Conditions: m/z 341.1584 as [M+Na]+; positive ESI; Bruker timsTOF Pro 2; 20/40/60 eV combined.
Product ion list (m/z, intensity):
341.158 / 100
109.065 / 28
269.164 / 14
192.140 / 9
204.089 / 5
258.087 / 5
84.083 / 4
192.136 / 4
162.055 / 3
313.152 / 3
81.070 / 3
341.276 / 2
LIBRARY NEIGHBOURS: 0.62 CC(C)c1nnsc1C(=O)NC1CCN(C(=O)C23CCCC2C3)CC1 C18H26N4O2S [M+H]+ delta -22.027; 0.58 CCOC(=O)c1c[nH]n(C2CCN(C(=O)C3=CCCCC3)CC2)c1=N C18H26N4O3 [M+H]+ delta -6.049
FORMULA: C16H22N4O3
PRECURSOR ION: C16H22N4NaO3+
FRAGMENTS: 258.087 C13H12N3O3+; 192.140 C12H18NO+; 109.065 C7H9O+; 84.083 C5H10N+
DIAGNOSTIC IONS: 84.083 = tetrahydropyridinium (piperidine type)
SMILES: CCc1ccc(CN2CCC(n3cc(C(=O)OC)nn3)CC2)o1
NAME: methyl 1-{1-[(5-ethylfuran-2-yl)methyl]piperidin-4-yl}-1H-1,2,3-triazole-4-carboxylate
